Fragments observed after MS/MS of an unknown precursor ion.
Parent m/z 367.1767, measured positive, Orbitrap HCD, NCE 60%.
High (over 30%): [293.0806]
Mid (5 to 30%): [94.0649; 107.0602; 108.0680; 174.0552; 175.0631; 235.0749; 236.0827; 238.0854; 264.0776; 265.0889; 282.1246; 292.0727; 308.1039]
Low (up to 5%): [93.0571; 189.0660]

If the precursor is [M+H]+, then M = 367.1767 - 1.0073 = 366.1694 Da.
Mass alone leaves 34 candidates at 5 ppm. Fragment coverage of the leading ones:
C20H22N4O3 +0.6 ppm, 91%
C13H22N10OS -1.2 ppm, 82%
C10H20F2N10O3 +1.7 ppm, 83%
Since C20H22N4O3 explains more fragment intensity than any rival, it was chosen (+0.6 ppm, RDBE 12).
Given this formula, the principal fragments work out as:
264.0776 C15H10N3O2+, loss of C5H13NO
235.0749 C16H11O2+, loss of C4H12N4O
175.0631 C10H9NO2+, loss of C10H14N3O
108.0680 C6H8N2+, loss of C14H15N2O3
107.0602 C6H7N2+, loss of C14H16N2O3
Portions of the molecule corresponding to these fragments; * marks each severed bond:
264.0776 *C1c2cc3c(cc2C(c2ccc(N)cc2)=NN1*)OCO3
Structural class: Benzodiazines
The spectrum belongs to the C20H22N4O3 compound CCCNC(=O)N1N=C(c2ccc(N)cc2)c2cc3c(cc2C1C)OCO3.
